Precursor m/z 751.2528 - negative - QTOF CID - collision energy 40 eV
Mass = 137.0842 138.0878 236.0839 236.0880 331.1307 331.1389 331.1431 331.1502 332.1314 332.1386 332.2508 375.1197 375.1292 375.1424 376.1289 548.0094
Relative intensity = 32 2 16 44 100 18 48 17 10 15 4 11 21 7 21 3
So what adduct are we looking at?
[2M-H]-
What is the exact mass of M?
376.1302
Best-fit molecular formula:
C18H21ClN4O3
Molecular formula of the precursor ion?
C36H41Cl2N8O6-
Exam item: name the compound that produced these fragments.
7-[4-(4-chlorophenyl)-3-methylbutanoyl]-3-methyl-5H,6H,7H,8H-[1,2,4]triazolo[4,3-a]pyrazine-6-carboxylic acid
Give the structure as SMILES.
Cc1nnc2n1CC(C(=O)O)N(C(=O)CC(C)Cc1ccc(Cl)cc1)C2
